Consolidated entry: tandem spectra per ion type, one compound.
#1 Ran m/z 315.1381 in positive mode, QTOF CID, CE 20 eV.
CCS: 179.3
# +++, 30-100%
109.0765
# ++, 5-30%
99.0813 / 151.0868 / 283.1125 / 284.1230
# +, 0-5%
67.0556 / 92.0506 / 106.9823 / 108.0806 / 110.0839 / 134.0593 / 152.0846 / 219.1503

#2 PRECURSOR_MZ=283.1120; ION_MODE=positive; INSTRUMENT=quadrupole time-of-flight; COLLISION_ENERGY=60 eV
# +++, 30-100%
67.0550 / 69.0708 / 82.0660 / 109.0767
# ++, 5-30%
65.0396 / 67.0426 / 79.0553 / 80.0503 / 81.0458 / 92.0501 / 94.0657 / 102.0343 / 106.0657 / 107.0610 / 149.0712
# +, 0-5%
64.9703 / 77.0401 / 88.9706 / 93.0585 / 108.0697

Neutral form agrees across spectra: 314.1308 from 315.1381 as [M+H]+; 314.1309 from 283.1120 as [M+H-CH3OH]+.
Formula	C14H22N2O4S
Fragments	from the [M+H]+ precursor, 284.1230 C13H20N2O3S+; 283.1125 C13H19N2O3S+; 151.0868 C8H11N2O+; 109.0765 C6H9N2+; 99.0813 C6H11O+
Smiles	COC1(c2noc(CS(=O)(=O)C3CCCC3)n2)CCCC1
Name	5-[(cyclopentanesulfonyl)methyl]-3-(1-methoxycyclopentyl)-1,2,4-oxadiazole
